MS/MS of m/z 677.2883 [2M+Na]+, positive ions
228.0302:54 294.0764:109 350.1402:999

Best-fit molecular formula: C14H19F2N5O2. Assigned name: N-[1-(3-tert-butyl-1,2,4-oxadiazol-5-yl)ethyl]-5-(difluoromethyl)-1-methyl-1H-pyrazole-3-carboxamide. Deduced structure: CC(NC(=O)c1cc(C(F)F)n(C)n1)c1nc(C(C)(C)C)no1. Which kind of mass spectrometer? Bruker timsTOF Pro 2. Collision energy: 20/40/60 eV combined.
